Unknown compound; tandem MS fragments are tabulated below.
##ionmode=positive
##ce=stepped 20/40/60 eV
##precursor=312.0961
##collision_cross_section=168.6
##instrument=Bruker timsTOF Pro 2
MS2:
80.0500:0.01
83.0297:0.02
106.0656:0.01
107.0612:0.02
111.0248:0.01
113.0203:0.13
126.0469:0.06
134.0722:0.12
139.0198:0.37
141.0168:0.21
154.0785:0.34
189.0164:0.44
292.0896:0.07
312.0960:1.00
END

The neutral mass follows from [M+H]+ as 312.0961 - 1.0073 = 311.0888 Da.
Formula: C14H12F3N3O2, +2.1 ppm, RDBE 9 (one of 53 candidates at 10 ppm).
Fragment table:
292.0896 C14H12F2N3O2+, loss of hydrogen fluoride (FH)
189.0164 C8H4F3O2+, loss of C6H9N3
139.0198 C7H4FO2+, loss of C7H9F2N3
Substructures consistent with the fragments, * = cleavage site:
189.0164 *C(=O)c1c(F)cccc1OC(F)F
139.0198 *Oc1cccc(F)c1C(*)=O
In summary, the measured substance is O=C(c1c(F)cccc1OC(F)F)N1CCCc2n[nH]cc21, of composition C14H12F3N3O2.
